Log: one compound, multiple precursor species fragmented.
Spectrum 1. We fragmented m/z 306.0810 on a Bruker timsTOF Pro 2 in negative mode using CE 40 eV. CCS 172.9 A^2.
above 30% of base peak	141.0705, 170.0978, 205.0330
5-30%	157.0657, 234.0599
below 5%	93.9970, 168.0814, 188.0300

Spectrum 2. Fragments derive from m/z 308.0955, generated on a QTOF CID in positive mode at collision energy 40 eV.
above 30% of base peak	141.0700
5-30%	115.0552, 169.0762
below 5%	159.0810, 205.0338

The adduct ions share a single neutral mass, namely 307.0883 from 306.0810 as [M-H]-; 307.0882 from 308.0955 as [M+H]+.
Formula: C15H17NO4S
Fragments: from the [M-H]- precursor, 234.0599 C12H12NO2S-; 205.0330 C11H9O2S-; 141.0705 C11H9-
Smiles: Cc1ccc2cc(S(=O)(=O)N(C)C(C)C(=O)O)ccc2c1
